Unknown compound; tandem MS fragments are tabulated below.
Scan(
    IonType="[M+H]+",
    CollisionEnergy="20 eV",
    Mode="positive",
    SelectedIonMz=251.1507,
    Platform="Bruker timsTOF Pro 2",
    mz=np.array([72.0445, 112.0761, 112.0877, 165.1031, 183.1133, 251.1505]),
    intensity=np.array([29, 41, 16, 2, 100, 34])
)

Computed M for [M+H]+: 251.1507 - 1.0073 = 250.1434
Elemental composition C12H18N4O2 (+1.8 ppm, RDBE 6), picked from 7 formulas within 10 ppm.
Which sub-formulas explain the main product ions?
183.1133 C9H15N2O2+, loss of C3H4N2
112.0877 C5H10N3+, loss of C7H9NO2
112.0761 C6H10NO+, loss of C6H9N3O
72.0445 C3H6NO+, loss of C9H13N3O
Structural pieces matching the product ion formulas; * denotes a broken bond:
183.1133 *CCNC(=O)C1CC(C)CC(=O)N1
112.0877 *NCCn1cccn1
112.0761 *C1CC(C)CC(=O)N1
72.0445 *CCNC(*)=O
The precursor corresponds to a C12H18N4O2 species with structure CC1CC(=O)NC(C(=O)NCCn2cccn2)C1.
